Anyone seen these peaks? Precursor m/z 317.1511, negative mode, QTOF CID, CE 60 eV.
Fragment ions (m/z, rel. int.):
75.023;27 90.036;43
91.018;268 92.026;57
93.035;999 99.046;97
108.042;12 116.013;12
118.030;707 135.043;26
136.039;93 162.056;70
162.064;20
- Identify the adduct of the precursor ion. [M-H]-
- Molecular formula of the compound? C17H22N2O4
- Structural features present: amide; phenol; benzene ring; piperidine; morpholine
- SMILES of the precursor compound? O=C(c1ccccc1O)N1CCCC(C(=O)N2CCOCC2)C1
- Identified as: 2-[3-(morpholine-4-carbonyl)piperidine-1-carbonyl]phenol
